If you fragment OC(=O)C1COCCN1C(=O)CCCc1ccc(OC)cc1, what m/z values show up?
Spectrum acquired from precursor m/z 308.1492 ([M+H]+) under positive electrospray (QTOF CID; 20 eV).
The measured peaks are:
Dominant (above 30% of base peak): [177.092 [C11H13O2+]]
Intermediate (5-30%): [159.081 [C11H11O+], 132.066 [C5H10NO3+]]
Minor (below 5%): [121.066 [C8H9O+], 86.060 [C4H8NO+]]
Collision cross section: 168.9
